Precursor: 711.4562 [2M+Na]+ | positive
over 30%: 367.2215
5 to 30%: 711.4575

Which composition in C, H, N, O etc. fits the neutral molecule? C18H28N6O
Label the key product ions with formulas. 367.2215 C18H28N6NaO+
MS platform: Bruker timsTOF Pro 2
Which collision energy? stepped 20/40/60 eV
CCS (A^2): 274.1
